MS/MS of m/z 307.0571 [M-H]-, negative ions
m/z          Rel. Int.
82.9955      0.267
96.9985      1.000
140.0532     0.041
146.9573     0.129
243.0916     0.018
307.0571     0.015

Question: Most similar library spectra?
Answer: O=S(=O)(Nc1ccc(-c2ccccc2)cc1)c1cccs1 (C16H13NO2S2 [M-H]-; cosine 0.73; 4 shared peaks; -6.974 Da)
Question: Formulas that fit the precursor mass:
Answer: C11H14F2N2O4S (+0.5 ppm), C14H11ClF2N4 (+1.1 ppm), C22H9FO (+2.1 ppm), C14H16N2O2S2 (-3.1 ppm); 38 CHNOPSFCl formulas within 5 ppm
Question: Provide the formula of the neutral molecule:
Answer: C14H16N2O2S2
Question: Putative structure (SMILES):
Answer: CCCN=C(NS(=O)(=O)c1cccs1)c1ccccc1
Question: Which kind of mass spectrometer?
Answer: Orbitrap ID-X
Question: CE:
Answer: NCE 45
